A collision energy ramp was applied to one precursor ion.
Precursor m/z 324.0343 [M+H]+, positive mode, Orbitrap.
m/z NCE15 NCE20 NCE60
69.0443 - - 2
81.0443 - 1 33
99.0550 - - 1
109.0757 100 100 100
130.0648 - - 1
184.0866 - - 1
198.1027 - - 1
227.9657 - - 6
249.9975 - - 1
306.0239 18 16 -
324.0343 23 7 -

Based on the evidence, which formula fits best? C13H14BrN3O2. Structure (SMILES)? O=C(O)c1cc(Br)cc(NCCCn2cccn2)c1.
